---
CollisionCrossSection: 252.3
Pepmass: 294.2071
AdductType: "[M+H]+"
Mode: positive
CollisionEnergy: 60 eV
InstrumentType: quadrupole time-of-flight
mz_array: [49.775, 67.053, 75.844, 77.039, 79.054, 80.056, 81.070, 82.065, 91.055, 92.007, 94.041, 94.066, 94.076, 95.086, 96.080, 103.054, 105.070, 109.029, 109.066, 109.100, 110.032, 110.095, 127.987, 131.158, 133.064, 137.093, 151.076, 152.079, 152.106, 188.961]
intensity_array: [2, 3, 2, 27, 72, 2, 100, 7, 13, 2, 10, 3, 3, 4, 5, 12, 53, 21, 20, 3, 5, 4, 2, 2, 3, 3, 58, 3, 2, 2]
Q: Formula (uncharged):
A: C17H27NO3
Q: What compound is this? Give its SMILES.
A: Cc1oc(C(C)C)cc1C(=O)N1CCC(O)CC(C)(C)C1
